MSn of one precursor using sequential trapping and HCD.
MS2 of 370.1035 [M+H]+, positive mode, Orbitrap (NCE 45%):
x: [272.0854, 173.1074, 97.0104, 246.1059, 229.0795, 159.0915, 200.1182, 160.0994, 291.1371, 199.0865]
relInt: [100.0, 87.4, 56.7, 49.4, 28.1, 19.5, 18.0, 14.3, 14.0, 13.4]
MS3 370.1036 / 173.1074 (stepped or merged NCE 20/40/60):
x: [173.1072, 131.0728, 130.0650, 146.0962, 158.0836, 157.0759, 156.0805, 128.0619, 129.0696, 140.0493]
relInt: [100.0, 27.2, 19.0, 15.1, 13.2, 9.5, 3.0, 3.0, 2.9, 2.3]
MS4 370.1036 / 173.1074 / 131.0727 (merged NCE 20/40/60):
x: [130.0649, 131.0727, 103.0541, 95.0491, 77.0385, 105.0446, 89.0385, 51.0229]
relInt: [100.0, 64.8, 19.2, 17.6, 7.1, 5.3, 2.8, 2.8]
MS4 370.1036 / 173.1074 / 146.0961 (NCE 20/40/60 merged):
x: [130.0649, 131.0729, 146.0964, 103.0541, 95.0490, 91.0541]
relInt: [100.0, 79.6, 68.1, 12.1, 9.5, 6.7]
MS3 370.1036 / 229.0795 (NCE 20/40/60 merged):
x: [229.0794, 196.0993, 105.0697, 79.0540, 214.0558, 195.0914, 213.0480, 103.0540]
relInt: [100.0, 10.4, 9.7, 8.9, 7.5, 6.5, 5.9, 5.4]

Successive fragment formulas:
C19H20N3OS2+, minus C6H7NOS gives C13H13N2S+
Formula: C19H19N3OS2
Smiles: Cc1cccc(-n2nc3c(c2NC(=O)Cc2cccs2)CSC3)c1C
